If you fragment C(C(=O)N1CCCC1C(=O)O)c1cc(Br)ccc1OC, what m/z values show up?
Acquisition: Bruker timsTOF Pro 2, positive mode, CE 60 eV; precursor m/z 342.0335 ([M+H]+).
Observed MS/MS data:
#mz,abundance
198.977,9.3
168.965,100.0
120.056,2.0
92.062,4.5
91.056,2.4
90.047,28.4
89.039,14.3
70.066,9.1
CCS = 167.6
